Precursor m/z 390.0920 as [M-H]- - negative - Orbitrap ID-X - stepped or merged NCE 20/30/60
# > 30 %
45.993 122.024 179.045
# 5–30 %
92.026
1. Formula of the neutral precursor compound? C21H17N3O3S
2. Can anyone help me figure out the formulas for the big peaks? 45.993 NO2-
3. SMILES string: CN(C(=O)c1ccccc1[N+](=O)[O-])C(c1cccs1)c1c[nH]c2ccccc12
